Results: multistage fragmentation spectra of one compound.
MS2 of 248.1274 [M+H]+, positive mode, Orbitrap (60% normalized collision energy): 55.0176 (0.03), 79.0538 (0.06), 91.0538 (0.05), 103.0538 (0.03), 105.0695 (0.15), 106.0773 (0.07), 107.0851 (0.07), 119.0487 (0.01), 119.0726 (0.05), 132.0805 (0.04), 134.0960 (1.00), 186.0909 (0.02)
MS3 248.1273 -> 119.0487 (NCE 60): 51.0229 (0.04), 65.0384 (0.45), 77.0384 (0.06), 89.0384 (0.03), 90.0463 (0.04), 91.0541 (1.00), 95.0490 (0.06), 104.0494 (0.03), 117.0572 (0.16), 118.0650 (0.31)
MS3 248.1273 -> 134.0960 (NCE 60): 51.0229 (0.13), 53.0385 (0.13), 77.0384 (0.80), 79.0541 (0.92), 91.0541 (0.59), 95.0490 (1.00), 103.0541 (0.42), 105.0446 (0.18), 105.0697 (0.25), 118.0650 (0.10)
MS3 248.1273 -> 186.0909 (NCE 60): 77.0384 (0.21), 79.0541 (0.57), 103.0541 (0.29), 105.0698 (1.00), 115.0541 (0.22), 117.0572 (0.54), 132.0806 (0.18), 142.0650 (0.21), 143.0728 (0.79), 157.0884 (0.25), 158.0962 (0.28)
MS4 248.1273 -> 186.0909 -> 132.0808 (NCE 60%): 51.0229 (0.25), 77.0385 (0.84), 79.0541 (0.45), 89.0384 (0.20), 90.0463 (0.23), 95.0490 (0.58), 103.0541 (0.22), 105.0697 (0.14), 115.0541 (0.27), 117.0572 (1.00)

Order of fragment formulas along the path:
C14H18NO3+ -(C5H6O3)-> C9H12N+
C14H18NO3+ -(C2H6O2)-> C12H12NO+ -(C3H2O)-> C9H10N+
formula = C14H17NO3
name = 1-(3,4-dimethylphenyl)-6-oxopiperidine-3-carboxylic acid
smiles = Cc1ccc(N2CC(C(=O)O)CCC2=O)cc1C
